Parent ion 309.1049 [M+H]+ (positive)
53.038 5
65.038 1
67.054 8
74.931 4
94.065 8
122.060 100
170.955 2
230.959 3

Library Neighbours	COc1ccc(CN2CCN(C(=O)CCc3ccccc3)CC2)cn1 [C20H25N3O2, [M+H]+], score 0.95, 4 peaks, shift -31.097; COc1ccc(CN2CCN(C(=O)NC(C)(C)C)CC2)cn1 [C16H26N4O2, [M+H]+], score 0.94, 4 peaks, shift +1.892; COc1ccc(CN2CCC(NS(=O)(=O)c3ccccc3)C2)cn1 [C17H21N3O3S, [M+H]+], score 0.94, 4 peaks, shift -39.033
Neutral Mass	308.0972
Formula	C15H14F2N2O3
Fragments	122.060 C7H8NO+; 94.065 C6H8N+
Groups	carboxylic acid; amide; benzene ring; aryl fluoride
Smiles	Cc1cc(C(=O)NC(C(=O)O)c2cc(F)ccc2F)c(C)[nH]1
Instrument	Orbitrap ID-X
Collision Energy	stepped or merged NCE 15/20/60
